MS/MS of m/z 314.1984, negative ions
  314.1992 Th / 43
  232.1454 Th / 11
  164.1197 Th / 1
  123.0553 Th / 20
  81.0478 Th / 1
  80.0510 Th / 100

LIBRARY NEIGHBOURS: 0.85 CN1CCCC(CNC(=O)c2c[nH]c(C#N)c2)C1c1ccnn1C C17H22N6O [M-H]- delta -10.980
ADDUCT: [M-H]-
FORMULA: C17H25N5O
FRAGMENTS: 232.1454 C13H18N3O-; 123.0553 C6H7N2O-; 80.0510 C5H6N-
NAME: 3-methyl-N-{[(2R,3S)-1-methyl-2-(1-methyl-1H-pyrazol-5-yl)piperidin-3-yl]methyl}-1H-pyrrole-2-carboxamide
SMILES: Cc1cc[nH]c1C(=O)NCC1CCCN(C)C1c1ccnn1C
INSTRUMENT: Bruker timsTOF Pro 2
COLLISION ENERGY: 40 eV
CCS: 178.6
